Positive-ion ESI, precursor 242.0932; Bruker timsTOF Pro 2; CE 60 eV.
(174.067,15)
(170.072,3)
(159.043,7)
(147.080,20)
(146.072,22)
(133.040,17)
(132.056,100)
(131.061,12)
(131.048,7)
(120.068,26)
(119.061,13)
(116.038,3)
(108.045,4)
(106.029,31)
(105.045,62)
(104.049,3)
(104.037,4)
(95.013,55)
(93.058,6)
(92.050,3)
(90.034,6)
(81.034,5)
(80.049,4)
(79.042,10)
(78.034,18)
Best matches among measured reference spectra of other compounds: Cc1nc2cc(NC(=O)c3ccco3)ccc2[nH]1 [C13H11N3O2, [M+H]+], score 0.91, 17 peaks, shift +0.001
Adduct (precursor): [M+H]+
Deduce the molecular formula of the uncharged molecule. C13H11N3O2
Hydrogen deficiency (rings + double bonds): 10
Connectivity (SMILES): Cn1cnc2cc(NC(=O)c3ccco3)ccc21
